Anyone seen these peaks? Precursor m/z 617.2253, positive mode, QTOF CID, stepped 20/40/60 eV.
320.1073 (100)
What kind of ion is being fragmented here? [2M+Na]+
Give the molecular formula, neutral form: C15H17F2NO3
Note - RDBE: 7
